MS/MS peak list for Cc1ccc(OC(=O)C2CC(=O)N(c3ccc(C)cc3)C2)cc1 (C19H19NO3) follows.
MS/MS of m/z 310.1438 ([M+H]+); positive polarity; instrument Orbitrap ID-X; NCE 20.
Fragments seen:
> 30 %: 310.1436,174.0913,120.0806
5–30 %: 220.0970,202.0863
